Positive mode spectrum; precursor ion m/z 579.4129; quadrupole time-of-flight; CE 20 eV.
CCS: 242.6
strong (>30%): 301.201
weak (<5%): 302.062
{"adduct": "[2M+Na]+", "neutral_mass": "278.2107", "formula": "C15H26N4O"}
